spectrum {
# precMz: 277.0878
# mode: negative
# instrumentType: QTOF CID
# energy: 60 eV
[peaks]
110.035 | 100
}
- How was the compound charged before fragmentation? [M-H]-
- Formula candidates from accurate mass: C11H20ClN2O2P (-0.1 ppm), C11H14N6OS (+0.3 ppm), C13H17F3OS (-0.5 ppm), C15H18O3S (-9.3 ppm); 31 CHNOPSFCl formulas within 10 ppm
- MolecularFormula: C11H14N6OS
- Calculate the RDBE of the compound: 8
- Moieties: amide, tertiary amine, pyrazole
- Connectivity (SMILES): Cc1cnn(C2CN(CC(=O)Nc3nncs3)C2)c1
